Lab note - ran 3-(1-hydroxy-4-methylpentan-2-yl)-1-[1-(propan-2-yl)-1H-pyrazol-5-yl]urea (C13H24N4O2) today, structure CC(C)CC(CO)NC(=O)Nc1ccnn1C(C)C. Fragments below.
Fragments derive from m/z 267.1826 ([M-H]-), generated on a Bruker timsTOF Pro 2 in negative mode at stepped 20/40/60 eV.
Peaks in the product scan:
Strong: 82.0410 142.0874
Medium: 124.0884
